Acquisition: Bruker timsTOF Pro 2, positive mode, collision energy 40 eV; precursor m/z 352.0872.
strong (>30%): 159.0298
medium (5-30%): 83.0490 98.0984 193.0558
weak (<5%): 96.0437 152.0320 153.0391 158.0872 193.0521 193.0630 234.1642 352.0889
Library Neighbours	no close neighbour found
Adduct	[M+Na]+
Neutral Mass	329.0976
Candidate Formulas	C9H15ClF3N7O (+0.3 ppm), C12H25ClNO3PS (-0.5 ppm), C17H13F2N3O2 (+1.2 ppm), C10H18F3N5S2 (+7.3 ppm); 63 CHNOPSFCl formulas within 10 ppm
Formula	C17H13F2N3O2
Fragments	159.0298 C7H6NNaO2+
Smiles	NC(=O)c1ccccc1OCc1ccn(-c2ccc(F)cc2F)n1
